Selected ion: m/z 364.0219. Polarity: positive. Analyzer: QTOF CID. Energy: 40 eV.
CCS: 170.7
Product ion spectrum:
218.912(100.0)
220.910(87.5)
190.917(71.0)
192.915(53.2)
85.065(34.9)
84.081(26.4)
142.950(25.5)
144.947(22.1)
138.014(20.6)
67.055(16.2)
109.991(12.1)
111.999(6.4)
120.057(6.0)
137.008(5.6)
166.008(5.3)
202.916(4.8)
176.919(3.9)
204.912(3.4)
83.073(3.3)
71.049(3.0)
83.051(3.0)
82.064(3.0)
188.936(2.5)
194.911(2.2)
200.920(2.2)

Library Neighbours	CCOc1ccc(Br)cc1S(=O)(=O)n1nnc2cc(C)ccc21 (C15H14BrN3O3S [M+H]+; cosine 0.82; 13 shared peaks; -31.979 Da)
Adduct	[M+H]+
Formula	C13H18BrNO4S
Smiles	c1(S(=O)(=O)NCC2CCCO2)cc(Br)ccc1OCC
